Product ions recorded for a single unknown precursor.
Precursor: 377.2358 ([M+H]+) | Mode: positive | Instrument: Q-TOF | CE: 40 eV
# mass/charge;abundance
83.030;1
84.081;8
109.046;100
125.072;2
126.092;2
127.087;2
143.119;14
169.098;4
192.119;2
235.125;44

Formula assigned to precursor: C20H30FN4O2+
Label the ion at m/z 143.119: C7H15N2O+
Proposed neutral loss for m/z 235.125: C7H14N2O
From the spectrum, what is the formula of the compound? C20H29FN4O2
Give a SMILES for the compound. CC(=O)NC1CCCN(C(=O)NC2CCN(Cc3ccc(F)cc3)CC2)C1
What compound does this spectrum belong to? 3-acetamido-N-{1-[(4-fluorophenyl)methyl]piperidin-4-yl}piperidine-1-carboxamide
